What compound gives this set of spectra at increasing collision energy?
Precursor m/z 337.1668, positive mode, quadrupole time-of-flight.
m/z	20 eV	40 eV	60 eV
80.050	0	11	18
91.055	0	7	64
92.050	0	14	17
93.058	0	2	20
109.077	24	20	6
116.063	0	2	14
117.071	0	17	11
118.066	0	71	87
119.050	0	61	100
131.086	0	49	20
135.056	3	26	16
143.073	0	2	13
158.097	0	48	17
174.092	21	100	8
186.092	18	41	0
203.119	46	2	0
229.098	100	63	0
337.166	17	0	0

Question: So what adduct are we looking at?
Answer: [M+H]+
Question: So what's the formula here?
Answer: C19H20N4O2
Question: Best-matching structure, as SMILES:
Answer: Cc1ccc(-c2nc(CCNC(=O)NCc3ccncc3)co2)cc1
